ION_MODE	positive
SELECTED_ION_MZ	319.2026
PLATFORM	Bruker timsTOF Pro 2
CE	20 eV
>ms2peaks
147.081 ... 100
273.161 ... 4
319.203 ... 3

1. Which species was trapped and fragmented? [M+H]+
2. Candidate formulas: C17H31ClO3 (-2.7 ppm), C18H26N2O3 (+3.1 ppm), C13H26F4N2O2 (+7.2 ppm), C11H23FN8O2 (+7.9 ppm), C18H29ClF2 (+8.6 ppm); 18 CHNOPSFCl formulas within 10 ppm
3. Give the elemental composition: C18H26N2O3
4. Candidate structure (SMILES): CCOC(=O)N1CCC(NC(=O)c2ccc(C(C)C)cc2)CC1
